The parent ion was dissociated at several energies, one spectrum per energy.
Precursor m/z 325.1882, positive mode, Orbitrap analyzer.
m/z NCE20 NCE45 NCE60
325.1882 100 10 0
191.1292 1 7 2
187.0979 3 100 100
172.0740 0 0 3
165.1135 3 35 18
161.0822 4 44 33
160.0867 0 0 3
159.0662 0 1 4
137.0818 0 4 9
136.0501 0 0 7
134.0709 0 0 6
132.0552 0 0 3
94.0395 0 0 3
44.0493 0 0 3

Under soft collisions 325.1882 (C16H21N8+) leads; under hard collisions 187.0979 (C10H11N4+) leads.
adduct: [M+H]+
formula: C16H20N8
smiles: CCNc1nccc(N2CCN(c3nccn4nccc34)CC2)n1
